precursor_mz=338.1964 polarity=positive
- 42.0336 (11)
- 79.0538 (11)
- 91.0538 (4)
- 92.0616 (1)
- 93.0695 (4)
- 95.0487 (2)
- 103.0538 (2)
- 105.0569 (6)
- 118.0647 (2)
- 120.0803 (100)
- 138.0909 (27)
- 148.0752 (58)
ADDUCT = [M+H]+
NEUTRAL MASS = 337.1903
CANDIDATE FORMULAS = C14H23F4N5 (+0.5 ppm), C16H29F2NO2S (+1.2 ppm), C19H23N5O (-3.4 ppm), C11H25ClFN9 (-4.2 ppm); 12 CHNOPSFCl formulas within 5 ppm
FORMULA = C19H23N5O
PRECURSOR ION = C19H24N5O+
SMILES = CN(C)c1cccc(C(=O)N2CC3CN(c4ncccn4)CC3C2)c1
INSTRUMENT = Orbitrap ID-X
COLLISION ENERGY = NCE 60%
